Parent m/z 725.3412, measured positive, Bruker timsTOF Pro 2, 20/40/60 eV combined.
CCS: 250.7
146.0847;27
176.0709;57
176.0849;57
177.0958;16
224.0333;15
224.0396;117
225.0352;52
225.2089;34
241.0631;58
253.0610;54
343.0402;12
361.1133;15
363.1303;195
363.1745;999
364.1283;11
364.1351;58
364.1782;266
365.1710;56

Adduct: [2M+H]+
Formula: C19H26N2O3S
Smiles: O=C1CCCN1c1ccc(S(=O)(=O)N2CCCC3CCCCC32)cc1
Name: 1-[4-(decahydroquinoline-1-sulfonyl)phenyl]pyrrolidin-2-one
